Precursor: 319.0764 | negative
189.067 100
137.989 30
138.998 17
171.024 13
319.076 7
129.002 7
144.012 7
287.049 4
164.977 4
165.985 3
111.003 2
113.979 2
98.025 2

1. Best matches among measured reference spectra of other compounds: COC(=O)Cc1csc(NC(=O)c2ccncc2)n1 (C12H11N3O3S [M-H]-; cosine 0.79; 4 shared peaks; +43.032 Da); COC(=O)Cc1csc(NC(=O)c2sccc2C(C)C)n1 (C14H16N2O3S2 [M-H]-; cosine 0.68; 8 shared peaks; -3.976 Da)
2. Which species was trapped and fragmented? [M-H]-
3. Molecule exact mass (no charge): 320.0831
4. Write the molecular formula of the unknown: C15H16N2O4S
5. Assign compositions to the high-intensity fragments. 287.049 C14H11N2O3S-; 164.977 C6HN2O2S-; 144.012 C5H6NO2S-; 138.998 C5H3N2OS-; 137.989 C5H2N2OS-
6. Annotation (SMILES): COC(=O)Cc1csc(NC(=O)C(OC)c2ccccc2)n1
7. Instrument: Bruker timsTOF Pro 2
8. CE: 40 eV
9. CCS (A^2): 180.6
